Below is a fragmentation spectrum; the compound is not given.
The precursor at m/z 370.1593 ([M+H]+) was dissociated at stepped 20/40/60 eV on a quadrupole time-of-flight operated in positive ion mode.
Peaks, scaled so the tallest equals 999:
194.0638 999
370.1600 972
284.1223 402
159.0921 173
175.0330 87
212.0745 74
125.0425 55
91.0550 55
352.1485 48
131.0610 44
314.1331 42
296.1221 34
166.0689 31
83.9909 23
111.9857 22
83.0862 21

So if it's [M+H]+, the molecule itself is 370.1593 - 1.0073 = 369.1520 Da.
Searched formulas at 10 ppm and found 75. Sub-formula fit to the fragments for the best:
C20H23N3O2S +2.5 ppm, 100%
C12H19N9O5 +3.0 ppm, 95%
C10H21F2N9O2S +3.6 ppm, 94%
C17H21F2N3O4 +5.4 ppm, 95%
Flag: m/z 83.9909 has no C12H19N9O5-derived formula; C20H23N3O2S gives C3H2NS+.
The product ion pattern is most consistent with C20H23N3O2S (mass error +2.5 ppm, RDBE 11).
My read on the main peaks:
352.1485 C20H22N3OS+, loss of water (H2O)
314.1331 C17H20N3OS+, loss of C3H4O
296.1221 C17H18N3S+, loss of C3H6O2
284.1223 C16H18N3S+, loss of C4H6O2
194.0638 C10H12NOS+, loss of C10H12N2O
175.0330 C9H7N2S+, loss of C11H17NO2
166.0689 C9H12NS+, loss of C11H12N2O2
159.0921 C10H11N2+, loss of C10H13NO2S
131.0610 C8H7N2+, loss of C12H17NO2S
Spectrum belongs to 5-(2-cyclohexyl-1,3-thiazole-4-carbonyl)-3-methyl-2,3,4,5-tetrahydro-1H-1,5-benzodiazepin-2-one (C20H23N3O2S); structure given as CC1CN(C(=O)c2csc(C3CCCCC3)n2)c2ccccc2NC1=O.
